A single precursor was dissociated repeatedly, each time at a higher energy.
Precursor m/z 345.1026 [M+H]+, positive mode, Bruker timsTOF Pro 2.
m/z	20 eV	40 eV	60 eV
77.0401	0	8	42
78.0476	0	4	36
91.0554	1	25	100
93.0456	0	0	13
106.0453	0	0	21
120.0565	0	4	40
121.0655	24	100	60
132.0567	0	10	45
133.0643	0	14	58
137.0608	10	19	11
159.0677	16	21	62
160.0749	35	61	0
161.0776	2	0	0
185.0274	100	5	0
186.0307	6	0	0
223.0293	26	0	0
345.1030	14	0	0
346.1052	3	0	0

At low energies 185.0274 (C8H9O3S+) dominates the spectrum; 91.0554 (C7H7+) does so at high energies.
From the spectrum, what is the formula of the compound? C16H16N4O3S. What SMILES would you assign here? Cc1cc(OC)ccc1S(=O)(=O)Nc1cccnc1-n1cccn1.
